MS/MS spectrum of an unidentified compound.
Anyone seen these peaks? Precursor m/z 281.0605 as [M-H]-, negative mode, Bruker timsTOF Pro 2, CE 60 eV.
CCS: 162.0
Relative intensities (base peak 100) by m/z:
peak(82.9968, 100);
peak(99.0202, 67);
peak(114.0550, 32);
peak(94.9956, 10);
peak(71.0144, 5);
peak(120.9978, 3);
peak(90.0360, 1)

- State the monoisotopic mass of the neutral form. 282.0674
- Ion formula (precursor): C12H13N2O4S-
- Assign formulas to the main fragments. 114.0550 C5H8NO2-, 99.0202 C3H3N2O2-, 94.9956 C5H3S-, 82.9968 C4H3S-, 71.0144 C3H3O2-
- Fragment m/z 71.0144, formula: C3H3O2-
- For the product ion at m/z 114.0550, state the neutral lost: C7H5NO2S
- Predicted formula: C12H14N2O4S
- Determine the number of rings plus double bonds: 7
- What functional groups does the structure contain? carboxylic acid, amide, thiophene
- Structure, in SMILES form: O=C(CNC(=O)c1cccs1)NC1CC(C(=O)O)C1
